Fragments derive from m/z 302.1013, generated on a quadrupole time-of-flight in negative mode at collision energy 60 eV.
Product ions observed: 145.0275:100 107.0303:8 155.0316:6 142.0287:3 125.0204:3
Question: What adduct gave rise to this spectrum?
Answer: [M-H]-
Question: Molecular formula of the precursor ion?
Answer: C14H15F3NO3-
Question: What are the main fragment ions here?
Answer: 155.0316 C8H5F2O-, 145.0275 C7H4F3-, 107.0303 C7H4F-
Question: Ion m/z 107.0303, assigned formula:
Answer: C7H4F-
Question: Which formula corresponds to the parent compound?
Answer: C14H16F3NO3
Question: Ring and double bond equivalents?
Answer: 6
Question: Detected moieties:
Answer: amide; alcohol; benzene ring; trifluoromethyl
Question: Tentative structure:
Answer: O=C(NCC1(O)CCOCC1)c1ccc(C(F)(F)F)cc1
